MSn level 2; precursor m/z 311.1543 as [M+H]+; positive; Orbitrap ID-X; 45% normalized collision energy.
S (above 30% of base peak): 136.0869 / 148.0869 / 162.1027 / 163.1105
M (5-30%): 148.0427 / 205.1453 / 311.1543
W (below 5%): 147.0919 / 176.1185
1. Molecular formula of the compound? C14H22N4O2S
2. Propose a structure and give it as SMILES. Cc1cc(C)nc(N2CC(CN(C)S(=O)(=O)C3CC3)C2)n1
